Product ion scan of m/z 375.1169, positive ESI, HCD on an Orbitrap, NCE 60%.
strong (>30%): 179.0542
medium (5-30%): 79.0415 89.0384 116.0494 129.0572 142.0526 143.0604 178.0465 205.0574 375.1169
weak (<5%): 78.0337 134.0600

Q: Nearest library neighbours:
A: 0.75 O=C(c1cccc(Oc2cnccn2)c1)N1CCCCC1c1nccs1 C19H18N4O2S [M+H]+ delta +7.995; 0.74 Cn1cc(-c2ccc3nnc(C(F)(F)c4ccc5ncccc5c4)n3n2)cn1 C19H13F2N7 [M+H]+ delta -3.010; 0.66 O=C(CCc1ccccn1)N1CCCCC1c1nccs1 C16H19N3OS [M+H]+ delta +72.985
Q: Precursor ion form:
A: [M+H]+
Q: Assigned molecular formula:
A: C20H12F2N6
Q: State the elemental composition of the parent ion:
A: C20H13F2N6+
Q: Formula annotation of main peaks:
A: 179.0542 C10H7F2N+, 178.0465 C10H6F2N+, 78.0337 C5H4N+
Q: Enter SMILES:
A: n1cccc2cc(C(F)(F)c3nnc4ccc(-c5ccncc5)nn34)ccc12
